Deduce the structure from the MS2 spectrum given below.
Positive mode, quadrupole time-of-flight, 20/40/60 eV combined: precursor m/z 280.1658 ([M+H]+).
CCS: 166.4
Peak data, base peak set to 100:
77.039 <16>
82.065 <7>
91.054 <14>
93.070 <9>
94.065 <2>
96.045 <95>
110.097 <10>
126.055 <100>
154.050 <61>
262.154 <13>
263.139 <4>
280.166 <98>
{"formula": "C14H21N3O3", "smiles": "Cc1cc(COCC(=O)NC2CC(N)C23CCC3)no1"}
